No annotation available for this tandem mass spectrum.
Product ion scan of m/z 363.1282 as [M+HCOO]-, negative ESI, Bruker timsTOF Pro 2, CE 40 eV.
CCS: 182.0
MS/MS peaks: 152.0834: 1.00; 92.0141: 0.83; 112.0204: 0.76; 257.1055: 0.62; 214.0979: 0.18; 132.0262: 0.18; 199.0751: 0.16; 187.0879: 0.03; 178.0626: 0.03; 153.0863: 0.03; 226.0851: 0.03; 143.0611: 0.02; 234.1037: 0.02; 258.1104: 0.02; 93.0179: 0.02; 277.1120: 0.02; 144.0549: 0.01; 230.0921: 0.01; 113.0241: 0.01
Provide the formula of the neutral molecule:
C13H17F3N4O2
Write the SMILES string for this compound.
COCc1nc(C)cc(N2CC(C(N)=O)C(C(F)(F)F)C2)n1
Common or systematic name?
(3S,4S)-1-[2-(methoxymethyl)-6-methylpyrimidin-4-yl]-4-(trifluoromethyl)pyrrolidine-3-carboxamide
